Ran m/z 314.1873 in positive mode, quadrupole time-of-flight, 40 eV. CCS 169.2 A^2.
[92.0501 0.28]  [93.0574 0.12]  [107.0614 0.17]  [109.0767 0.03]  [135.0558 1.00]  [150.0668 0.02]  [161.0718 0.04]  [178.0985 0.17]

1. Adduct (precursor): [M+H-H2O]+
2. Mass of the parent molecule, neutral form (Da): 331.1896
3. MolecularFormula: C18H25N3O3
4. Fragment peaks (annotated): 161.0718 C9H9N2O+; 135.0558 C7H7N2O+; 107.0614 C6H7N2+; 93.0574 C6H7N+; 92.0501 C6H6N+
5. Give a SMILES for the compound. CC(=O)N(C1CCC1)C1CCCN(C(=O)c2cncc(O)c2)CC1
